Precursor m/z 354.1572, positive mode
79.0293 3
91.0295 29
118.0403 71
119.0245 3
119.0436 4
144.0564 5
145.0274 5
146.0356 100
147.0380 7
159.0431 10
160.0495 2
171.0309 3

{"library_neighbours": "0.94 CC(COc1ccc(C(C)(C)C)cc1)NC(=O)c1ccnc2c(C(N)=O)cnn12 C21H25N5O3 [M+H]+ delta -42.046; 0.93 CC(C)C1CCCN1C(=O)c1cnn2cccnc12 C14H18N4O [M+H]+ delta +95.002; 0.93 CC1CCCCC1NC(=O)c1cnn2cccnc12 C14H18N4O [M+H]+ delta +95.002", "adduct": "[M+H]+", "formula": "C18H19N5O3", "groups": "amide; benzene ring; pyrazole; pyrimidine", "smiles": "Cc1cccc(OCC(C)NC(=O)c2ccnc3c(C(N)=O)cnn23)c1", "instrument": "Bruker timsTOF Pro 2", "collision_energy": "60 eV", "ccs": "184.8"}
